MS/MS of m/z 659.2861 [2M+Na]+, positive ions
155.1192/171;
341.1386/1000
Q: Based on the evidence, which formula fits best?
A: C16H19FN4O2
Q: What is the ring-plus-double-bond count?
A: 9
Q: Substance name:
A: 1-{[3-(4-fluorophenyl)-1,2,4-oxadiazol-5-yl]methyl}-N-methylpiperidine-3-carboxamide
Q: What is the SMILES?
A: CNC(=O)C1CCCN(Cc2nc(-c3ccc(F)cc3)no2)C1
Q: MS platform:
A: Bruker timsTOF Pro 2
Q: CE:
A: 20/40/60 eV combined
Q: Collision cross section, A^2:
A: 236.2
